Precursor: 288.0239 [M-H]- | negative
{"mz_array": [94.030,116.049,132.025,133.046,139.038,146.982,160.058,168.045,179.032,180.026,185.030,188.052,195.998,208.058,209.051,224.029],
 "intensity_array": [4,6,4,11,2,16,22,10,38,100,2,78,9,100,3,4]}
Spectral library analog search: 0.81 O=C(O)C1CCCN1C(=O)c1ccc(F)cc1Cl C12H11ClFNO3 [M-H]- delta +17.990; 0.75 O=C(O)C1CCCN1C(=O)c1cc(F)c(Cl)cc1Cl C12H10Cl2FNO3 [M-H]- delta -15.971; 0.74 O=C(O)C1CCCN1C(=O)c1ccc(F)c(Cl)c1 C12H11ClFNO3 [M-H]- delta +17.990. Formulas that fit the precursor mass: C12H10ClF2NO3 (-1.9 ppm), C11H7F4N3S (+5.2 ppm), C17H8NO2P (+6.6 ppm); 48 CHNOPSFCl formulas within 10 ppm. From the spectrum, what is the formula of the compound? C12H10ClF2NO3. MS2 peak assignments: 208.058 C11H8F2NO-, 188.052 C11H7FNO-, 180.026 C9H4F2NO-, 179.032 C10H5F2O-, 146.982 C6H2ClF2-, 94.030 C5H4NO-. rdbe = 7. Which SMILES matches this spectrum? O=C(O)C1CCCN1C(=O)c1cc(F)c(F)cc1Cl. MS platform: Bruker timsTOF Pro 2. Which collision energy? 40 eV. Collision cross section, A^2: 157.5.
